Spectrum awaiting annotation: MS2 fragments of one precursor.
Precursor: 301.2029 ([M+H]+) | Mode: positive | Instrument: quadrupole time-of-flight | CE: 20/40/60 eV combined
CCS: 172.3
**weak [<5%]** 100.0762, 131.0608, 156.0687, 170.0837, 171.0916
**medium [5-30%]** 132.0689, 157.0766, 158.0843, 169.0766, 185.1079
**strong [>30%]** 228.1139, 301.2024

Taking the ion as [M+H]+, the neutral mass is 301.2029 - 1.0073 = 300.1956 Da.
Within 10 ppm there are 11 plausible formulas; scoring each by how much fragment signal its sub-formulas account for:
C9H26ClFN8 +1.1 ppm, 59%
C14H25FN4O2 -1.8 ppm, 2%
C17H24N4O +2.0 ppm, 96%
C15H29N2O2P -3.5 ppm, 2%
C10H21FN10 +7.2 ppm, 27%
Taking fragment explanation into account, C17H24N4O ranks highest (+2.0 ppm; RDBE 8).
Taking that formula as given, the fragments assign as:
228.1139 C13H14N3O+, loss of C4H11N
185.1079 C12H13N2+, loss of C5H12N2O
169.0766 C11H9N2+, loss of C6H16N2O
158.0843 C10H10N2+, loss of C7H15N2O
157.0766 C10H9N2+, loss of C7H16N2O
Formula C17H24N4O - structure C1CN(C(=O)N(C)C(C)C)CCC1c1nc2ccccc2[nH]1.
